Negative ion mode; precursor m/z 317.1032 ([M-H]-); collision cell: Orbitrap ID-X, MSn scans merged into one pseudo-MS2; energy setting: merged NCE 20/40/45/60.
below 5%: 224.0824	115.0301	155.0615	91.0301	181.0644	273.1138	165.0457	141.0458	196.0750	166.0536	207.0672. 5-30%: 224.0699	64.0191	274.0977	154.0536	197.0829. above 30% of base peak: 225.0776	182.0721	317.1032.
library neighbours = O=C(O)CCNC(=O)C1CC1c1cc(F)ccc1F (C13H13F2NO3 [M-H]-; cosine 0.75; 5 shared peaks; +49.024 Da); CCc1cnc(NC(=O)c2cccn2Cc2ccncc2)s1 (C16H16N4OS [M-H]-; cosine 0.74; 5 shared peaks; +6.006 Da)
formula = C18H14N4O2
class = Pyrroles / Substituted pyrroles
smiles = Nc1cccc(-c2cc3c(Oc4cccc(O)c4)ncnc3[nH]2)c1
